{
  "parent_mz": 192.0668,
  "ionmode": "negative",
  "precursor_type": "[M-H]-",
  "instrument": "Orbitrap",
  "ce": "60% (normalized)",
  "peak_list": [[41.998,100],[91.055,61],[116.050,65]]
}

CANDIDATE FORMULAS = C10H11NO3 (+0.9 ppm), C8H13F2NS (+2.1 ppm), C7H12FNO4 (-5.0 ppm)
FORMULA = C10H11NO3
DIAGNOSTIC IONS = 41.998 = cyanate
SMILES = Cc1cccc(C(=O)NCC(=O)O)c1
NAME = 3-Methylhippuric acid
